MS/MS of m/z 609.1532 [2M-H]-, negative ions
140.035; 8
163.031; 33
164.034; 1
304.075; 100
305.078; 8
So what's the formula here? C14H12FN3O4
Unsaturation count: 10
What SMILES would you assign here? O=C(NC1CC(C(=O)O)C1)c1noc(-c2cccc(F)c2)n1
Which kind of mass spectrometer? Bruker timsTOF Pro 2
Which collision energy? 20/40/60 eV combined
CCS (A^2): 246.1
